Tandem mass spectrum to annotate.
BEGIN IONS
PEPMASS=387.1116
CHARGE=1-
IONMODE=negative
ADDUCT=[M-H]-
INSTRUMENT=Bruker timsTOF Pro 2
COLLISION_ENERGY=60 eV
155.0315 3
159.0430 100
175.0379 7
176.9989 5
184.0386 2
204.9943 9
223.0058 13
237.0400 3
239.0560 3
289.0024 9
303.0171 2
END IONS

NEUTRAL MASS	388.1181
PRECURSOR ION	C16H18F3N4O2S-
FRAGMENTS	289.0024 C9H4F3N4O2S-, 223.0058 C8H6F3O2S-, 204.9943 C8H4F3OS-, 176.9989 C7H4F3S-, 159.0430 C8H6F3-
FORMULA	C16H19F3N4O2S
RDBE	8
GROUPS	aniline nitrogen; sulfonamide; benzene ring; trifluoromethyl
SMILES	Cc1cc(C(F)(F)F)ccc1S(=O)(=O)Nc1ncn(C2CCCCC2)n1
